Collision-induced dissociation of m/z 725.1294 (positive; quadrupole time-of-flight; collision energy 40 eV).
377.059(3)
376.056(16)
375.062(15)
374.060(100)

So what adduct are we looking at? [2M+Na]+. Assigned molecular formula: C17H18ClNO3S.
